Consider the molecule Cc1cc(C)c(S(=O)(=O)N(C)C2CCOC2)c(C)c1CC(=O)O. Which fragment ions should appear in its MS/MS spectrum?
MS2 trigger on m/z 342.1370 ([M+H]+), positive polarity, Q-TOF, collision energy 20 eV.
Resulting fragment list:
strong (>30%): 177.091 [C11H13O2+]
medium (5-30%): 84.082 [C5H10N+] 100.076 [C5H10NO+] 133.101 [C10H13+] 135.081 [C9H11O+] 149.097 [C10H13O+] 159.081 [C11H11O+] 205.098 241.053 [C11H13O4S+] 314.107 [C14H20NO5S+] 342.139 [C16H24NO5S+]
weak (<5%): 131.086 [C10H11+]
